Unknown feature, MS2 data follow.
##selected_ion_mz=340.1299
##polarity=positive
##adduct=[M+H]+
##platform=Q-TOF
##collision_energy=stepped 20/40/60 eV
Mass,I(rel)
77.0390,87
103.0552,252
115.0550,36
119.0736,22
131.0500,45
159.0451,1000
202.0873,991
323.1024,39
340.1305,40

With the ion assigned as [M+H]+, the free molecule has mass 340.1299 - 1.0073 = 339.1226.
There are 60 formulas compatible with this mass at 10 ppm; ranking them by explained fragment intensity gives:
C9H19FN7O4P +1.8 ppm, 100%
C18H17N3O4 +2.1 ppm, 100%
C13H18ClN7O2 +4.6 ppm, 100%
C12H18N7O3P +5.2 ppm, 100%
C11H17N9O2S +0.1 ppm, 98%
Fragment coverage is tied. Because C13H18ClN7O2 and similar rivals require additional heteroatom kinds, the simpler C18H17N3O4 is chosen (+2.1 ppm; RDBE 12).
Diagnostic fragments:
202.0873 C12H12NO2+, loss of C6H6N2O2
159.0451 C10H7O2+, loss of C8H11N3O2
131.0500 C9H7O+, loss of C9H11N3O3
103.0552 C8H7+, loss of C10H11N3O4
77.0390 C6H5+, loss of C12H13N3O4; phenyl
Substructure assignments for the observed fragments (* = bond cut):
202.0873 *CCNC(=O)c1oc2ccccc2c1C
159.0451 *C(=O)c1oc2ccccc2c1C
131.0500 *c1oc2ccccc2c1C
77.0390 *c1ccc(*)cc1
Matched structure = 3-methyl-N-{2-[(4-nitrophenyl)amino]ethyl}-1-benzofuran-2-carboxamide, C18H17N3O4, Cc1c(C(=O)NCCNc2ccc([N+](=O)[O-])cc2)oc2ccccc12
